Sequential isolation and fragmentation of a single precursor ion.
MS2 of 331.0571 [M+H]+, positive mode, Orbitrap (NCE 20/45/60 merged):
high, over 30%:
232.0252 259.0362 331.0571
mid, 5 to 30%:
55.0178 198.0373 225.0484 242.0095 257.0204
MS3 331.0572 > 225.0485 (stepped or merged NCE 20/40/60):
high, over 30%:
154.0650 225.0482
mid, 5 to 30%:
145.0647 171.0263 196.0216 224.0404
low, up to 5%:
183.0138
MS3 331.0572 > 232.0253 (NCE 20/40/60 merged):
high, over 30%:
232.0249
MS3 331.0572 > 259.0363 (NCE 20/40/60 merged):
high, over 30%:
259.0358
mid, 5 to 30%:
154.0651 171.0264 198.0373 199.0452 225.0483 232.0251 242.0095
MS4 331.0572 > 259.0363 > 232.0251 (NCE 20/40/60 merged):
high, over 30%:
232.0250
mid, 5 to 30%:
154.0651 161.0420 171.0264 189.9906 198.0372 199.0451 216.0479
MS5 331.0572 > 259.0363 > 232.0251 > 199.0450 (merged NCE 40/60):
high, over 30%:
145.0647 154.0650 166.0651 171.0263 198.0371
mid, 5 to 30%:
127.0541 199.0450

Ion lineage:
C16H15N2O2S2+ -(C3H6O2S)-> C13H9N2S+
C16H15N2O2S2+ -(C3H4O2)-> C13H11N2S2+ -(CHN)-> C12H10NS2+ -(HS)-> C12H9NS+
Empirical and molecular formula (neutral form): C16H14N2O2S2. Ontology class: Organoheterocyclic compounds / Thienopyrimidines. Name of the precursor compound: TTP 22. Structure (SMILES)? Cc1ccc(-c2csc3ncnc(SCCC(=O)O)c23)cc1.
